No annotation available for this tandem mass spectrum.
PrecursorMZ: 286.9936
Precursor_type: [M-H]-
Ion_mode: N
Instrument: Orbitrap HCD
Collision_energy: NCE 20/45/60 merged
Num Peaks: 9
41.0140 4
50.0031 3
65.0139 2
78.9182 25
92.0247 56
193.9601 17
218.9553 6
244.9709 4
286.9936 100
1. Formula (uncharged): C12H9BrN4
2. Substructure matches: aniline nitrogen; benzene ring; indole; pyrimidine; aryl bromide
3. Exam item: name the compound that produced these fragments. 4-(5-bromo-1H-indol-3-yl)pyrimidin-2-amine
4. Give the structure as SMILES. Nc1nccc(-c2c[nH]c3ccc(Br)cc23)n1
